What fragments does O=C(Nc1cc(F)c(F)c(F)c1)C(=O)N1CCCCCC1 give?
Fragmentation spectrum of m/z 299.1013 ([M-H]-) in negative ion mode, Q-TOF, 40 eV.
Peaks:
Big peaks (> 30 %): 172.001
Mid-size peaks (5–30 %): 146.022 / 151.995
Small peaks (≤ 5 %): 124.001 / 271.107 / 299.100
CCS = 165.7
